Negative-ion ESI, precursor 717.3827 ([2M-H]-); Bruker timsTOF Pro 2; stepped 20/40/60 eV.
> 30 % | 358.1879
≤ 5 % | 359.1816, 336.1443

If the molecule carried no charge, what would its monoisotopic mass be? 359.1957. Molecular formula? C18H25N5O3. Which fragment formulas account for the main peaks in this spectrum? 358.1879 C18H24N5O3-.
